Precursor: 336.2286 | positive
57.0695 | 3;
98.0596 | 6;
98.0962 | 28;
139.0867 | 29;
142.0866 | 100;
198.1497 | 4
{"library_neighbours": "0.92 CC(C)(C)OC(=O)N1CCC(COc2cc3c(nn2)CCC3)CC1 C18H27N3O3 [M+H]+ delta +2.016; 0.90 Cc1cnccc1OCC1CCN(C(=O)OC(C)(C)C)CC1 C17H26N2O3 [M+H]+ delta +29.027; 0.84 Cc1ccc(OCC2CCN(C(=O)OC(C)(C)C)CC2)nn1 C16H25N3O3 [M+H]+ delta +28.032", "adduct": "[M+H]+", "formula": "C18H29N3O3", "fragments": "142.0866 C7H12NO2+, 139.0867 C7H11N2O+, 98.0962 C6H12N+", "diagnostic_ions": "57.0695 = butyl cation", "smiles": "Cc1nc(C)c(C)c(OCC2CCN(C(=O)OC(C)(C)C)CC2)n1", "instrument": "Orbitrap ID-X", "collision_energy": "NCE 15/20/60 merged"}
